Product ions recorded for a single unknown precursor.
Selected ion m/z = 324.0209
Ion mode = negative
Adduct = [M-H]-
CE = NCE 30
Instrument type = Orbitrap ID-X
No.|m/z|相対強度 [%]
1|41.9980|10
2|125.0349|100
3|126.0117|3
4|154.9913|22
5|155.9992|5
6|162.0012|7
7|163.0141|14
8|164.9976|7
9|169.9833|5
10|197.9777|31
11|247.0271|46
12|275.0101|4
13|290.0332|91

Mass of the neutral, [M-H]- basis: 324.0209 + 1.0073 = 325.0282 Da
Elemental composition C13H12ClN3O3S (-1.9 ppm, RDBE 9), picked from 49 formulas within 5 ppm.
Subformula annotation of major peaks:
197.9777 C8H5ClNOS-, loss of C5H6N2O2
169.9833 C7H5ClNS-, loss of C6H6N2O3
162.0012 C8H4NOS-, loss of C5H7ClN2O2
126.0117 C6H5ClN-, loss of C7H6N2O3S
125.0349 C5H5N2O2-, loss of C8H6ClNOS
41.9980 CNO-, loss of C12H11ClN2O2S; cyanate
Q: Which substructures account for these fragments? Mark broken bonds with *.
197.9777 *SCC(=O)Nc1ccc(Cl)cc1
162.0012 *SCC(=O)Nc1ccc(*)cc1
126.0117 *Nc1ccc(Cl)cc1
125.0349 *Cc1cc(=O)[nH]c(=O)[nH]1
Answer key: N-(4-chlorophenyl)-2-{[(2,6-dioxo-1,2,3,6-tetrahydro-4-pyrimidinyl)methyl]sulfanyl}acetamide (C13H12ClN3O3S); SMILES O=C(CSCc1cc(=O)[nH]c(=O)[nH]1)Nc1ccc(Cl)cc1
